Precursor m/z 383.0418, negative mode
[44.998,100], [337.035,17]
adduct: [M+HCOO]-
formula: C16H10ClF3N2O
smiles: O=C(c1nc(Cc2ccc(Cl)cc2)n2ccccc12)C(F)(F)F
name: 1-[3-(4-chlorobenzyl)imidazo[1,5-a]pyridin-1-yl]-2,2,2-trifluoroethanone
instrument: Orbitrap ID-X
collision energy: NCE 20
